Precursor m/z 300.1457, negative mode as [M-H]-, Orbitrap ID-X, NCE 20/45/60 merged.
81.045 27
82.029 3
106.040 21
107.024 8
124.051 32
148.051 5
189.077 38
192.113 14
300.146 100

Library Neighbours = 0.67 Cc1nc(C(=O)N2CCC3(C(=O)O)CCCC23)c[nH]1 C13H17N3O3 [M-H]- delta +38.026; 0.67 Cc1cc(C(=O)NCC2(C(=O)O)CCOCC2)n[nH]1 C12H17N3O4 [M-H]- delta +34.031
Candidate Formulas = C12H23ClF3N3 (-0.9 ppm), C15H27NOS2 (-1.4 ppm), C11H24FNO7 (-2.3 ppm), C15H19N5O2 (-3.0 ppm), C7H21ClFN9O (-3.9 ppm); 12 CHNOPSFCl formulas within 5 ppm
Formula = C15H19N5O2
Precursor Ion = C15H18N5O2-
Fragments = 189.077 C9H9N4O-, 124.051 C5H6N3O-, 81.045 C4H5N2-
Smiles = Cc1cc(=O)nc(-n2ncc(C(=O)NC3CCCC3)c2C)[nH]1
